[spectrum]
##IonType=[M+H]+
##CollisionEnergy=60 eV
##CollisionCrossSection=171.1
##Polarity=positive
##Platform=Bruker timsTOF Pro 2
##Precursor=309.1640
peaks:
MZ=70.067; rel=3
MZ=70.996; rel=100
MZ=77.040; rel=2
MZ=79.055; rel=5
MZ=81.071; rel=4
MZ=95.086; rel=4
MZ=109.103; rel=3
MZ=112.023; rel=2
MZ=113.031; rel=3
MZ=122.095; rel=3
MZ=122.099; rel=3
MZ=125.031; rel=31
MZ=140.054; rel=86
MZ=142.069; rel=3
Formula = C16H24N2O2S
Groups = carboxylic acid, tertiary amine, pyrrolidine, thiazole
Smiles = CCCc1nc(CN2C(C(=O)O)CC3CCCCC32)cs1
Name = 1-[(2-propyl-1,3-thiazol-4-yl)methyl]-octahydro-1H-indole-2-carboxylic acid
